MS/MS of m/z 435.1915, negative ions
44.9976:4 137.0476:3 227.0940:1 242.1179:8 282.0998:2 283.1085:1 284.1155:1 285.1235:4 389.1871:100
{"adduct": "[M+HCOO]-", "candidate_formulas": "C15H32ClFN2O6 (0.0 ppm), C19H27ClN6O (-0.5 ppm), C17H23FN8O2 (+1.3 ppm), C24H26N2O3 (-2.7 ppm), C16H33ClF2N2O2S (+3.5 ppm); 40 CHNOPSFCl formulas within 5 ppm", "formula": "C24H26N2O3", "fragments": "389.1871 C24H25N2O3-, 285.1235 C16H17N2O3-, 242.1179 C15H16NO2-", "smiles": "Cc1ccc(COc2cn(CC(=O)NCCc3ccccc3)c(C)cc2=O)cc1", "instrument": "Orbitrap ID-X", "collision_energy": "NCE 20"}
